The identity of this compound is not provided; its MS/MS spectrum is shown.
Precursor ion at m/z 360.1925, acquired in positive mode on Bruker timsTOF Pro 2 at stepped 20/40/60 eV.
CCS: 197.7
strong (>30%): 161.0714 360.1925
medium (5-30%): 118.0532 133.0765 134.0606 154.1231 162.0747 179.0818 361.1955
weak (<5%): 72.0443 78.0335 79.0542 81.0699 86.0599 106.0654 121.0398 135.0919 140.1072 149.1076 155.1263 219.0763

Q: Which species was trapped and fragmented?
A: [M+H]+
Q: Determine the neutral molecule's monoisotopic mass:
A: 359.1845
Q: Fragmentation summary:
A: 179.0818 C9H11N2O2+; 161.0714 C9H9N2O+; 154.1231 C9H16NO+; 149.1076 C9H13N2+; 134.0606 C8H8NO+; 133.0765 C8H9N2+; 118.0532 C7H6N2+; 106.0654 C7H8N+
Q: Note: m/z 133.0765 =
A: C8H9N2+
Q: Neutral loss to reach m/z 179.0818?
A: C10H15NO2
Q: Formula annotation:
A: C19H25N3O4
Q: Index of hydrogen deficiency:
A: 9
Q: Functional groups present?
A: ester; amide; aniline nitrogen; pyridine; morpholine
Q: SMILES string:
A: O=C(OCC(=O)N1CCOC2CCCCC21)c1ccc(NC2CC2)nc1
Q: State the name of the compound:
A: 2-(octahydro-2H-1,4-benzoxazin-4-yl)-2-oxoethyl 6-(cyclopropylamino)pyridine-3-carboxylate
